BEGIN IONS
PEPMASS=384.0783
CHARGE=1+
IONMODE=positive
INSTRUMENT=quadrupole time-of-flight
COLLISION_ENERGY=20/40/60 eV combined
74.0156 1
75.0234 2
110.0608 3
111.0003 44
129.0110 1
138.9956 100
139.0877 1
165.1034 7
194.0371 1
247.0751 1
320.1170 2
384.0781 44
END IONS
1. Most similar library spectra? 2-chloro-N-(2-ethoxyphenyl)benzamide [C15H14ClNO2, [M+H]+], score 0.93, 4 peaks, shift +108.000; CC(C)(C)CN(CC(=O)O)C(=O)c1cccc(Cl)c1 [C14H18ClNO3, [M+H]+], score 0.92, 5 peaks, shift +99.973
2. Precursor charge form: [M+H]+
3. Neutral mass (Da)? 383.0707
4. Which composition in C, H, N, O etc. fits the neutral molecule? C16H18ClN3O4S
5. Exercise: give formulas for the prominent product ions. 138.9956 C5H3N2OS+, 111.0003 C6H4Cl+, 110.0608 C6H8NO+
6. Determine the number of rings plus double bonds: 9
7. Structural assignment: O=C(c1cccc(Cl)c1)N1CC(S(=O)(=O)NCc2cc(CC)no2)C1
8. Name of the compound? 1-(3-chlorobenzoyl)-N-[(3-ethyl-1,2-oxazol-5-yl)methyl]azetidine-3-sulfonamide
